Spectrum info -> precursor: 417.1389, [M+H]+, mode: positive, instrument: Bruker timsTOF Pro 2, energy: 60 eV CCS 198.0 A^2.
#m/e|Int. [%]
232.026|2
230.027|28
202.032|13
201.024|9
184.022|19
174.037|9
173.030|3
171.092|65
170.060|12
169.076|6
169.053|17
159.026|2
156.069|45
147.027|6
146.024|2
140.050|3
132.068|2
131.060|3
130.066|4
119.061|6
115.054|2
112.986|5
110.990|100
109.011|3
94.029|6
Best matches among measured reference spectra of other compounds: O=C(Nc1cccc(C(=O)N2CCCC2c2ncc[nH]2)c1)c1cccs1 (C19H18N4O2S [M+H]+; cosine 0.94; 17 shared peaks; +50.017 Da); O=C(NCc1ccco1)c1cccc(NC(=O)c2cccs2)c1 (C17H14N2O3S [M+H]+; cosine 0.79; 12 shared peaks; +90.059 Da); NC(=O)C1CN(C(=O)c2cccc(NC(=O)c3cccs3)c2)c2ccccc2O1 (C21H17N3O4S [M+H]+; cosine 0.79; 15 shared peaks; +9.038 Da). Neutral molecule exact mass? 416.1307. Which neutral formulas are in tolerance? C16H20N10S2 (+0.6 ppm), C23H20N4O2S (+2.2 ppm), C12H25F4N2O7P (-4.6 ppm), C18H18ClFN8O (+9.6 ppm), C17H22F6N2OS (-9.8 ppm); 202 CHNOPSFCl formulas within 10 ppm. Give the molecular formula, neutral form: C23H20N4O2S. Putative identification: N-{3-[2-(1H-1,3-benzodiazol-2-yl)pyrrolidine-1-carbonyl]phenyl}thiophene-2-carboxamide. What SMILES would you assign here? O=C(Nc1cccc(C(=O)N2CCCC2c2nc3ccccc3[nH]2)c1)c1cccs1.
